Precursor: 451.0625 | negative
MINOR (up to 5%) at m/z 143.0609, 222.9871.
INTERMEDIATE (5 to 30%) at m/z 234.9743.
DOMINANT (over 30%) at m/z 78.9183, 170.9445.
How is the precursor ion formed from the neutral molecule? [M+HCOO]-. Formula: C17H19BrN4O3. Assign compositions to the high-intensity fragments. 170.9445 C6H4BrO-, 78.9183 Br-. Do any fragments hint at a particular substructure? 78.9183 = bromide. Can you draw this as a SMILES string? CC(Oc1ccc(Br)cc1)C(=O)Nc1cnn(CC(=O)NC2CC2)c1. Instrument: Orbitrap ID-X. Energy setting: 60% (normalized).
